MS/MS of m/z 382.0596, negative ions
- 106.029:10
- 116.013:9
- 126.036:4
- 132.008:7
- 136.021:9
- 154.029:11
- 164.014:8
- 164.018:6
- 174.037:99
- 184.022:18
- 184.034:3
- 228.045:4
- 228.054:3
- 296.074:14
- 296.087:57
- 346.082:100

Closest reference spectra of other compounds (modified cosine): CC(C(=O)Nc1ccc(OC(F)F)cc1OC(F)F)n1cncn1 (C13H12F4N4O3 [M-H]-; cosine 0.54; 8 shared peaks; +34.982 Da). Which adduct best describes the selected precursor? [M+Cl]-. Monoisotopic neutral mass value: 347.0893. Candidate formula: C14H13F4N3O3. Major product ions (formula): 346.082 C14H12F4N3O3-, 296.087 C13H12F2N3O3-, 174.037 C7H6F2NO2-. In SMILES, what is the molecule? CC(C(=O)Nc1ccc(OC(F)F)cc1OC(F)F)n1ccnc1. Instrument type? Bruker timsTOF Pro 2. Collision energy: stepped 20/40/60 eV. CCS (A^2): 263.1.
